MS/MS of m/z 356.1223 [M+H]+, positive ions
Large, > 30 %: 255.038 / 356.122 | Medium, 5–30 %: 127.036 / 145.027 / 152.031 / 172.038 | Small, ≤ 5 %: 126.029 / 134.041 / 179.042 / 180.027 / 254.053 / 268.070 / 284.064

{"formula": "C16H16F3N3O3", "smiles": "c1ccc(C(F)(F)F)c(-n2cc(O)c(C(=O)NCC3CCOC3)n2)c1", "instrument": "Bruker timsTOF Pro 2", "collision_energy": "20/40/60 eV combined", "ccs": "176.4"}
